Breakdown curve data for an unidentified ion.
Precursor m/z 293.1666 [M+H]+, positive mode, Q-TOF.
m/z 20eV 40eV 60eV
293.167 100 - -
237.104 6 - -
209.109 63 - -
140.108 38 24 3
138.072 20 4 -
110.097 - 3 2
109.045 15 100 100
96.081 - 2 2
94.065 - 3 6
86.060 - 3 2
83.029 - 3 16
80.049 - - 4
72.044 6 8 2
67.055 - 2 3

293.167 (C16H22FN2O2+) dominates at low energy and 109.045 (C7H6F+) at high energy.
- Molecular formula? C16H21FN2O2
- Compound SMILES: O=C(CN1CCOC(C2CC2)C1)NCc1ccccc1F
